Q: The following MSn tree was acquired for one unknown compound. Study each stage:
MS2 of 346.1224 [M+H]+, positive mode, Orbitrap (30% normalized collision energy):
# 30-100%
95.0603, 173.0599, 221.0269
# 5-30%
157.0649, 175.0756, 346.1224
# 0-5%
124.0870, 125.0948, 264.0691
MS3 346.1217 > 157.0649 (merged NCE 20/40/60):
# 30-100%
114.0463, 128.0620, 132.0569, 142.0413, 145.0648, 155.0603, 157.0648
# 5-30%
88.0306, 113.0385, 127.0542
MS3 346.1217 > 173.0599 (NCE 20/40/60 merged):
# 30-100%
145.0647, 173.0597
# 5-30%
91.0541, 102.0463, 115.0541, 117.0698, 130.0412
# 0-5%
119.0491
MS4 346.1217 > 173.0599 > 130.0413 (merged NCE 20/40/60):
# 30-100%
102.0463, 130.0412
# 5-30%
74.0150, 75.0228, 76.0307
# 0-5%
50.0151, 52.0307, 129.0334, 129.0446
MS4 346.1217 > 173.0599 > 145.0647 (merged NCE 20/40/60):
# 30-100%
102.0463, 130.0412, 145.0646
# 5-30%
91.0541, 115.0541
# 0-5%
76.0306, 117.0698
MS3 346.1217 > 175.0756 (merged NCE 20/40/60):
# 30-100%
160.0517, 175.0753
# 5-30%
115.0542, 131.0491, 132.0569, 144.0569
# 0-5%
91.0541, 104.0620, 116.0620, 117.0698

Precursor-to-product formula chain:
C17H20N3O3S+ -(C6H11N3O2S)-> C11H9O+
{"formula": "C17H19N3O3S", "smiles": "c12ccccc1c(OC)ccc2S(=O)(=O)N(C)Cc1cnn(C)c1", "name": "4-methoxy-N-methyl-N-[(1-methyl-1H-pyrazol-4-yl)methyl]-1-naphthalenesulfonamide"}
